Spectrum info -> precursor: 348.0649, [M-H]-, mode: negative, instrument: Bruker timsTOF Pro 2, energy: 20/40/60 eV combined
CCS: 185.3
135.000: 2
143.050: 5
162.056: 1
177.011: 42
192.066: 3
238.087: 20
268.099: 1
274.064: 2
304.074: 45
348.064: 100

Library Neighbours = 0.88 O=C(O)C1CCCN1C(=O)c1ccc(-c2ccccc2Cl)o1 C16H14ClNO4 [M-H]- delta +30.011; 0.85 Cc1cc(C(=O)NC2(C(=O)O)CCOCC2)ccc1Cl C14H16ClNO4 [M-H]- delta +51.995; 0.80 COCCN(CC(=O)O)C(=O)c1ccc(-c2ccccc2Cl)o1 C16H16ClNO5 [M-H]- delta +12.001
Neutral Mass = 349.0717
Candidate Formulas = C16H8FN7O2 (-0.5 ppm), C17H16ClNO5 (+1.4 ppm), C13H17F2N3O2S2 (-2.4 ppm), C10H13ClFN7O4 (+5.8 ppm), C11H14ClF2N7S (+9.7 ppm); 101 CHNOPSFCl formulas within 10 ppm
Formula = C17H16ClNO5
Fragments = 304.074 C16H15ClNO3-; 238.087 C15H12NO2-; 192.066 C10H10NO3-; 177.011 C10H6ClO-; 143.050 C10H7O-
Rdbe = 10
Smiles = O=C(NC1(C(=O)O)CCOCC1)c1ccc(-c2ccccc2Cl)o1
